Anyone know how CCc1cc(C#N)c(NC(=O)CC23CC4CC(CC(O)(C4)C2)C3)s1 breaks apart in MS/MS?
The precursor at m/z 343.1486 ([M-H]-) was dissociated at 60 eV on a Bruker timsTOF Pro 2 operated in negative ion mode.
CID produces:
74.003 38
78.022 37
101.014 114
102.022 68
115.030 33
116.039 145
117.046 476
124.023 353
135.002 886
136.010 429
150.026 999
282.149 32
328.124 54
343.147 243
Ion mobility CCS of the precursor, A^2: 187.2
